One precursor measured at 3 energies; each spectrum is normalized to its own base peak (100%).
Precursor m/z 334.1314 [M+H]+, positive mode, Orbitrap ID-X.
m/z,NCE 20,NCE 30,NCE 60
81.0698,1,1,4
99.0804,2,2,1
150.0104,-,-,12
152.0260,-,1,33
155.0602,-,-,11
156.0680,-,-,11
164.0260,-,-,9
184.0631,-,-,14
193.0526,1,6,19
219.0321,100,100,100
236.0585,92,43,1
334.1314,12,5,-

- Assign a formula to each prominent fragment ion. 236.0585 C11H11ClN3O+, 219.0321 C11H8ClN2O+, 193.0526 C10H10ClN2+, 156.0680 C10H8N2+, 155.0602 C10H7N2+
- Deduce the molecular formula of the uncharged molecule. C17H20ClN3O2
- Output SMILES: Cc1c(C(=O)NC2(C)CCOCC2)cnn1-c1ccccc1Cl
